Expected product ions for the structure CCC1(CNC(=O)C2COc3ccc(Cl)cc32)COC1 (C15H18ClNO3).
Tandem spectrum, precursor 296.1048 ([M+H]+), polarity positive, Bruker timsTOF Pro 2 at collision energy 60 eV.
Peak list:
peak 89.039 / 14 [C7H5+]
peak 99.000 / 6 [C5H4Cl+]
peak 125.016 / 100 [C7H6Cl+]
peak 153.011 / 9 [C8H6ClO+]
CCS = 166.2
